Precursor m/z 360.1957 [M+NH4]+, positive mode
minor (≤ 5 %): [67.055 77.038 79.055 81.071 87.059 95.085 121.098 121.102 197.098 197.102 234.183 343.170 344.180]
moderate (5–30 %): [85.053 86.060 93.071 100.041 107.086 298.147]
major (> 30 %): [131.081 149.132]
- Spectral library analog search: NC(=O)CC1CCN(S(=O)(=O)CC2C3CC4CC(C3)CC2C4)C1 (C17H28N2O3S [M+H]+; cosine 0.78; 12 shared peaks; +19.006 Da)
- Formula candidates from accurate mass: C16H23F5O2 (+0.2 ppm), C16H26N2O4S (+1.6 ppm), C17H19FN6O (+4.2 ppm), C13H24F2N2O6 (+4.8 ppm), C15H29F2O2PS (+7.2 ppm); 54 CHNOPSFCl formulas within 10 ppm
- MolecularFormula: C16H26N2O4S
- Note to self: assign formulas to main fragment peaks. 298.147 C15H24NO3S+; 149.132 C11H17+; 131.081 C5H11N2O2+; 107.086 C8H11+; 100.041 C4H6NO2+; 93.071 C7H9+; 86.060 C4H8NO+; 85.053 C4H7NO+
- Annotated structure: NC(=O)C1CN(S(=O)(=O)CC2C3CC4CC(C3)CC2C4)CCO1
- MS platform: Bruker timsTOF Pro 2
- Collision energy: 40 eV
- Collision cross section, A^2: 272.6
